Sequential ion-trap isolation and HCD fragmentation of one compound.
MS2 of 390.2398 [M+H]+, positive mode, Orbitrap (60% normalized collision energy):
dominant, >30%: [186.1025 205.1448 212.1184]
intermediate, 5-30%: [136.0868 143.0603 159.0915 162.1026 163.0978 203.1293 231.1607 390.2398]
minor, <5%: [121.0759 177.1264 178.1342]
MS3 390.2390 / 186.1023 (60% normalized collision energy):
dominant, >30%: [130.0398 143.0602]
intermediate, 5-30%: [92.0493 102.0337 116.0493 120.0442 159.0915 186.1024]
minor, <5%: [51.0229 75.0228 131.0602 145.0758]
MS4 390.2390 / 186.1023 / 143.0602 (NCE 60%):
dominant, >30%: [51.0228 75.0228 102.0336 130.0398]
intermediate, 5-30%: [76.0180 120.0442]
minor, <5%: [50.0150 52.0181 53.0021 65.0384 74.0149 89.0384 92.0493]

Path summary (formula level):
C22H28N7+, minus C11H16N4 gives C11H12N3+, minus C2H5N gives C9H7N2+
Formula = C22H27N7
Name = 2-methyl-3-{4-[6-methyl-2-(pyrrolidin-1-yl)pyrimidin-4-yl]piperazin-1-yl}quinoxaline
Smiles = Cc1cc(N2CCN(c3nc4ccccc4nc3C)CC2)nc(N2CCCC2)n1
